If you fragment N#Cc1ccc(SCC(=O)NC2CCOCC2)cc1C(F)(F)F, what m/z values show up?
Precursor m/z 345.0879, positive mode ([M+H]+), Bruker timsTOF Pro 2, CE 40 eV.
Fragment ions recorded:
**+++ (above 30% of base peak)** 216.010	196.003
**++ (5-30%)** 85.065	102.092	241.025	261.031	152.031
**+ (below 5%)** 180.026	193.024	84.082	172.036	143.093	74.061	67.056	148.020
Ion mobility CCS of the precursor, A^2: 173.7
